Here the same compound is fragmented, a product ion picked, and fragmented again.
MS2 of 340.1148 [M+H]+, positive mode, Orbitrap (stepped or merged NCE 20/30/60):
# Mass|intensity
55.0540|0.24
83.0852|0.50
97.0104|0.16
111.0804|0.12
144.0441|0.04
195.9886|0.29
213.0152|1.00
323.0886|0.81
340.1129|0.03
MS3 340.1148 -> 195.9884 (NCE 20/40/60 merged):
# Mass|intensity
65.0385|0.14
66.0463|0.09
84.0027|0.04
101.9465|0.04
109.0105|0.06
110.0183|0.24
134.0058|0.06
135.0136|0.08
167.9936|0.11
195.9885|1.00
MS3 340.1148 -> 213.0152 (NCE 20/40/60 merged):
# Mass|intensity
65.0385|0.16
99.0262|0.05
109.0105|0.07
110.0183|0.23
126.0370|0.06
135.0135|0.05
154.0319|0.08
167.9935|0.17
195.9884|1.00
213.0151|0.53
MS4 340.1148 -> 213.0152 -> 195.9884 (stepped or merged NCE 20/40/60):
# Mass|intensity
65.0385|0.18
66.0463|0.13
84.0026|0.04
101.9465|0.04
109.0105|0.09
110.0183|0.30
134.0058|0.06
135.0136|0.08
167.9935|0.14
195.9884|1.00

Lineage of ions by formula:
C15H22N3O2S2+ -(C7H16N2O)-> C8H6NOS2+
C15H22N3O2S2+ -(C7H13NO)-> C8H9N2OS2+ -(H3N)-> C8H6NOS2+
FORMULA: C15H21N3O2S2
SMILES: Cc1sc(NC(=S)NC(=O)C2CCCCC2)c(C(N)=O)c1C
